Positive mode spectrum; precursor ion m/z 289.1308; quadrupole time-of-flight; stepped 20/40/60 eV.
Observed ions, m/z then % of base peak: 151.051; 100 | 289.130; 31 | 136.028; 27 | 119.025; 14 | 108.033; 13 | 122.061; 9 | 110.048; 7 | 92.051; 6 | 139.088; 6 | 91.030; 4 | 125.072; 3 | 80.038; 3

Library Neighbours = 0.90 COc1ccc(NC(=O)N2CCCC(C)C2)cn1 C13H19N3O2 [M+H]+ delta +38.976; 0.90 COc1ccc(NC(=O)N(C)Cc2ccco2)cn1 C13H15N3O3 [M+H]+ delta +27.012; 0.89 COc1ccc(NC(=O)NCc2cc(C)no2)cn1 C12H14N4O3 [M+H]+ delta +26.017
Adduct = [M+H]+
Neutral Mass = 288.1222
Formula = C14H16N4O3
Precursor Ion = C14H17N4O3+
Name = 3-(6-methoxypyridin-3-yl)-1-[(2-methoxypyridin-3-yl)methyl]urea
Smiles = COc1ccc(NC(=O)NCc2cccnc2OC)cn1
